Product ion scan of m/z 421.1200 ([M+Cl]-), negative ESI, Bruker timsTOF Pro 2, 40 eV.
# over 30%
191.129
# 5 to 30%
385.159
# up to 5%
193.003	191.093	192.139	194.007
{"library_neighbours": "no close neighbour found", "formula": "C20H23ClN4O2", "fragments": "191.129 C10H15N4-", "smiles": "O=C(Cc1cc(Cl)cc2c1OCC2)N1CCCC(c2n[nH]c(C3CC3)n2)C1"}
